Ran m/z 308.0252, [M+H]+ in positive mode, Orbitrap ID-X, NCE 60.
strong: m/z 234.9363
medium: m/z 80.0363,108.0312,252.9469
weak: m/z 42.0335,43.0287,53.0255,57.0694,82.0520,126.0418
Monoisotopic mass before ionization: 307.0182. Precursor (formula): C9H15IN3O+. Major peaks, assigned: 234.9363 C5H4IN2O+, 108.0312 C5H4N2O+, 80.0363 C4H4N2+. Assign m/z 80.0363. C4H4N2+. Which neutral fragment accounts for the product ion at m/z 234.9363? C4H11N. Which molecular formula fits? C9H14IN3O. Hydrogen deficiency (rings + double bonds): 4. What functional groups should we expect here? amide, pyrazole. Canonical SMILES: O=C(NC(C)CC)c1nn(C)cc1I.
